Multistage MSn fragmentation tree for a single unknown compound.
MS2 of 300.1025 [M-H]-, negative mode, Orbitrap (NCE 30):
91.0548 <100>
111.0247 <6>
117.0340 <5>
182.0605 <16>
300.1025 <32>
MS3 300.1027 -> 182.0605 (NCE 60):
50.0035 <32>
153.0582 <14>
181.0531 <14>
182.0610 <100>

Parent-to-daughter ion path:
C20H14NO2- -(C8H6O)-> C12H8NO-
{"formula": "C20H15NO2", "smiles": "c1cccc2c1oc1cc(NC(=O)Cc3ccccc3)ccc12"}
